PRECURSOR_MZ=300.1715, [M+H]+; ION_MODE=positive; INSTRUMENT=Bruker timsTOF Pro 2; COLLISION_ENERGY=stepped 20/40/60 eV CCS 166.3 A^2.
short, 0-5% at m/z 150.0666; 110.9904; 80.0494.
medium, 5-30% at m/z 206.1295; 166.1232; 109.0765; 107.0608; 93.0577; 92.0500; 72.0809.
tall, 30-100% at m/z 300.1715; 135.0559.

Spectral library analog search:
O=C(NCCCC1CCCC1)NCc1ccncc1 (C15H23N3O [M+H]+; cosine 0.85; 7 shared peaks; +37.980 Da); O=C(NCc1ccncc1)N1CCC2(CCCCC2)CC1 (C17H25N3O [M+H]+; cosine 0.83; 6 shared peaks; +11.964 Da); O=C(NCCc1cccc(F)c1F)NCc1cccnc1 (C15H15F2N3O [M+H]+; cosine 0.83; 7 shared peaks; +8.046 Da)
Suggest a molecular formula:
C17H21N3O2
What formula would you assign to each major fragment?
206.1295 C11H16N3O+, 135.0559 C7H7N2O+, 93.0577 C6H7N+
Elucidated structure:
CCC(CNC(=O)NCc1cccnc1)Oc1ccccc1
